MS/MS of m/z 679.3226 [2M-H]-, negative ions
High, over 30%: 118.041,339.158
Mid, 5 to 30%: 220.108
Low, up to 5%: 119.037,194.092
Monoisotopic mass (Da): 340.1648
Molecular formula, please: C17H20N6O2
Exercise: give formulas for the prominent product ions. 339.158 C17H19N6O2-, 220.108 C11H14N3O2-, 118.041 C6H4N3-
Structure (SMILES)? CC1Cc2c(C(=O)NCCn3nnc4ccccc43)n[nH]c2C(C)O1
MS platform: Bruker timsTOF Pro 2
Collision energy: 40 eV
CCS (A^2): 252.4
